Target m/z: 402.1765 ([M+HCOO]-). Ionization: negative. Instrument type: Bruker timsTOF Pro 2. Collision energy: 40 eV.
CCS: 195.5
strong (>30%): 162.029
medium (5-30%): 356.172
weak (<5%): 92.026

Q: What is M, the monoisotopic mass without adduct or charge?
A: 357.1776
Q: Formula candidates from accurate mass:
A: C16H22F3N5O (+1.8 ppm), C15H33Cl2N3S (+3.0 ppm), C15H24FN5O4 (-8.2 ppm); 46 CHNOPSFCl formulas within 10 ppm
Q: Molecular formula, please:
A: C16H22F3N5O
Q: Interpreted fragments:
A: 356.172 C16H21F3N5O-; 162.029 C5H3F3N3-
Q: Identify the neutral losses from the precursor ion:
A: CH2O2 (formic acid from the adduct) to 356.172
Q: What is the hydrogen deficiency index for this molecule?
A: 7
Q: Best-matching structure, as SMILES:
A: C1CC(C2CC2C(=O)NCCNc2nccc(C(F)(F)F)n2)CCN1
